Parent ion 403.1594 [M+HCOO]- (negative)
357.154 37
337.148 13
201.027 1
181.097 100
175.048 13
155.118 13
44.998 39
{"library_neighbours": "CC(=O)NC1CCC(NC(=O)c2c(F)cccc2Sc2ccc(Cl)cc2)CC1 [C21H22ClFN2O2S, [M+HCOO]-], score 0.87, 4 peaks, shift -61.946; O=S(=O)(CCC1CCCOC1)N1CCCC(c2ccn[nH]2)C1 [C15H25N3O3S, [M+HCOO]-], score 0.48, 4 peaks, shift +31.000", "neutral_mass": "358.1617", "candidate_formulas": "C10H23FN6O7 (-0.1 ppm), C16H21F3N4O2 (-1.3 ppm), C19H28F2S2 (+3.2 ppm), C13H30N2O5S2 (+4.4 ppm); 35 CHNOPSFCl formulas within 5 ppm", "formula": "C16H21F3N4O2", "fragments": "357.154 C16H20F3N4O2-; 337.148 C16H19F2N4O2-; 181.097 C9H13N2O2-; 175.048 C7H6F3N2-; 155.118 C8H15N2O-", "smiles": "CCNC(=O)C1(CNC(=O)NCc2cnccc2C(F)(F)F)CCC1", "instrument": "Orbitrap ID-X", "collision_energy": "20% (normalized)"}
